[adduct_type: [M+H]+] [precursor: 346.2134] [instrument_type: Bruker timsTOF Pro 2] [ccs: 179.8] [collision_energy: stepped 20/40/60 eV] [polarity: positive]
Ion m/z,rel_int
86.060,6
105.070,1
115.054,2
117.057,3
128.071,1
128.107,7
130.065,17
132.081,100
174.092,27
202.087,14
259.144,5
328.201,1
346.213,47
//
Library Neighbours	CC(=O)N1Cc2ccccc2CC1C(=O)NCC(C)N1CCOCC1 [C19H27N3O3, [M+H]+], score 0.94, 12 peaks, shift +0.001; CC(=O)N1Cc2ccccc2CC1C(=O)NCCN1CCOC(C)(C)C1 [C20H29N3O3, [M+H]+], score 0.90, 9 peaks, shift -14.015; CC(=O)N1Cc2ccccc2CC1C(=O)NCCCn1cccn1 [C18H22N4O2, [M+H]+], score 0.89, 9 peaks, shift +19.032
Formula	C19H27N3O3
Fragments	174.092 C11H12NO+; 132.081 C9H10N+; 130.065 C9H8N+
Rdbe	8
Smiles	CC(=O)N1Cc2ccccc2CC1C(=O)NC(C)CN1CCOCC1
